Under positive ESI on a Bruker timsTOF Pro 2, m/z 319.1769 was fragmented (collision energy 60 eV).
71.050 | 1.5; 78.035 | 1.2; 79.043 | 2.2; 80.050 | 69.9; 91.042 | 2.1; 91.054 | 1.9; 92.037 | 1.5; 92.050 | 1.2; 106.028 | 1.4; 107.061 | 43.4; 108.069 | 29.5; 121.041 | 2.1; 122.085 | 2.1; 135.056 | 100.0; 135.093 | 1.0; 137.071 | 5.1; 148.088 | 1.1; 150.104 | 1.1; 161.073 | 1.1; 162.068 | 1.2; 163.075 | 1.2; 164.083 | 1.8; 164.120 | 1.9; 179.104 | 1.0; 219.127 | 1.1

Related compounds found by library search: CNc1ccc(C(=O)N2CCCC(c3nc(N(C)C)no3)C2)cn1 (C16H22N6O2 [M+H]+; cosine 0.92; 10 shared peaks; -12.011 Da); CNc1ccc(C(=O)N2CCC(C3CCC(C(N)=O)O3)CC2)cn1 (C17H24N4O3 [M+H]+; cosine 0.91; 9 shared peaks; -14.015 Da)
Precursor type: [M+H]+
Which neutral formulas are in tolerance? C16H22N4O3 (+1.4 ppm), C11H23ClN8O (+4.0 ppm), C10H23N8O2P (+4.6 ppm), C10H24F2N4O5 (-5.8 ppm); 24 CHNOPSFCl formulas within 10 ppm
Empirical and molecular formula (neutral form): C16H22N4O3
Exercise: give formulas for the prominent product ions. 137.071 C7H9N2O+, 135.056 C7H7N2O+, 108.069 C6H8N2+, 107.061 C6H7N2+, 80.050 C5H6N+
Which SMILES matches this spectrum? CNc1ccc(C(=O)N2CCN(C(=O)C3CCCO3)CC2)cn1
Annotated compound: N-methyl-5-[4-(oxolane-2-carbonyl)piperazine-1-carbonyl]pyridin-2-amine
